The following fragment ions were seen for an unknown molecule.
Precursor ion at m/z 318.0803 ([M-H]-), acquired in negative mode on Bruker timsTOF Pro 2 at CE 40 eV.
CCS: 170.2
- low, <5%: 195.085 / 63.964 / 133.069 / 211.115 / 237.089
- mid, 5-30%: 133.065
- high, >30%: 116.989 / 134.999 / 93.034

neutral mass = 319.0878
precursor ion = C16H16NO4S-
formula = C16H17NO4S
groups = amide, benzene ring
smiles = CC(C(N)=O)S(=O)(=O)Cc1ccccc1Oc1ccccc1
